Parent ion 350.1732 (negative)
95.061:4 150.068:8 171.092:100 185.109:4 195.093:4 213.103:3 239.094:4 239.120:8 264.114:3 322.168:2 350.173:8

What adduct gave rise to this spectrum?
[M-H]-
Give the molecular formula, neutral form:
C18H21N7O
What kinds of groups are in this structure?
amide; benzene ring; piperidine; pyrazole
SMILES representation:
Cc1cc(C)n(-c2ccc(C(=O)N3CCCC(c4nnn[nH]4)C3)cc2)n1
Instrument:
Bruker timsTOF Pro 2
Which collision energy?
40 eV
CCS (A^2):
201.0
